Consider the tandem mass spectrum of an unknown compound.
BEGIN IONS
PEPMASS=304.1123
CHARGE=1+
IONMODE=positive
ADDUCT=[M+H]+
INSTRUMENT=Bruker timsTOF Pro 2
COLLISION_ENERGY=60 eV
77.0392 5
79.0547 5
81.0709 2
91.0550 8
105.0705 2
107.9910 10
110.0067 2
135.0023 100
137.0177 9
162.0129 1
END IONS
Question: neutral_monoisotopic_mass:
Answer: 303.1041
Question: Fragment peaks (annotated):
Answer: 137.0177 C6H5N2S+; 135.0023 C6H3N2S+; 91.0550 C7H7+
Question: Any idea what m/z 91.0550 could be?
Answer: C7H7+
Question: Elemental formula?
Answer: C15H17N3O2S
Question: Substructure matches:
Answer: amide, piperidine, thiophene, pyrimidine
Question: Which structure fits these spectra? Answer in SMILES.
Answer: O=C(c1ncnc2ccsc12)N1CCCCC12CCOC2
